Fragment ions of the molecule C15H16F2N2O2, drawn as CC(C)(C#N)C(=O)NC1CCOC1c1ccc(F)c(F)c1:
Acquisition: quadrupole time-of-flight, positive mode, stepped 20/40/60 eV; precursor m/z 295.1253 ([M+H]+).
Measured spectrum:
TALL at m/z 277.1149	127.0364	165.0520	183.0631.
MEDIUM at m/z 265.1152	164.0441	145.0458	295.1260	182.0782	153.0522	141.0154	181.0700.
